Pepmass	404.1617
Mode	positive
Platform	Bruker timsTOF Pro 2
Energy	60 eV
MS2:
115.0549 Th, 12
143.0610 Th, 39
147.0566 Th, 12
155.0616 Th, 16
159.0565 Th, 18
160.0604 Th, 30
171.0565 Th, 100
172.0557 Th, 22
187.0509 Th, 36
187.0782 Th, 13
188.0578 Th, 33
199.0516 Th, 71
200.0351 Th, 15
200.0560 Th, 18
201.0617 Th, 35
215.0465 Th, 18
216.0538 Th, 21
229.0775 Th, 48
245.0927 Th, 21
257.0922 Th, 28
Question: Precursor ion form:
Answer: [M+H]+
Question: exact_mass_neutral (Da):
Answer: 403.1532
Question: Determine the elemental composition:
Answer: C23H21N3O4
Question: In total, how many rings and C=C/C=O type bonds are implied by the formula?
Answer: 15
Question: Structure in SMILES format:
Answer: N#Cc1ccc(OCCCn2nc(-c3ccc4c(c3)OCCCO4)ccc2=O)cc1
